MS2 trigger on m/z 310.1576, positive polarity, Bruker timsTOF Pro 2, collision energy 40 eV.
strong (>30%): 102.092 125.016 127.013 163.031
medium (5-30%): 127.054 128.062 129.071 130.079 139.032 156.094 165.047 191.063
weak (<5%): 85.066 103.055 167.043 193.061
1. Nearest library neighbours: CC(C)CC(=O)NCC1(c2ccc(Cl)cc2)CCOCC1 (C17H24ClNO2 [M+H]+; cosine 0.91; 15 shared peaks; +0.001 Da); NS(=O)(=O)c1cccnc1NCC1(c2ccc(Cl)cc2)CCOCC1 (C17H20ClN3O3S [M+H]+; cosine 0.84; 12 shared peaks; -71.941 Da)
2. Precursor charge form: [M+H]+
3. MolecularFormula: C17H24ClNO2
4. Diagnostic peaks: 125.016 = chlorobenzyl
5. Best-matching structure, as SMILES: O=C(NCC1(c2ccc(Cl)cc2)CCOCC1)C(C)(C)C
